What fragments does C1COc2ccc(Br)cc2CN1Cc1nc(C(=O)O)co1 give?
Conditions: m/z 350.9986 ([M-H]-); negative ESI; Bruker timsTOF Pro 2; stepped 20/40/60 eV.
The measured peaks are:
  Mz = 78.919 | intensity = 16 | assignment = Br-
  Mz = 82.030 | intensity = 18 | assignment = C4H4NO-
  Mz = 97.041 | intensity = 29 | assignment = C4H5N2O-
  Mz = 123.056 | intensity = 100 | assignment = C6H7N2O-
  Mz = 170.945 | intensity = 7 | assignment = C6H4BrO-
  Mz = 265.984 | intensity = 4
  Mz = 307.009 | intensity = 90 | assignment = C13H12BrN2O2-
  Mz = 351.000 | intensity = 37 | assignment = C14H12BrN2O4-
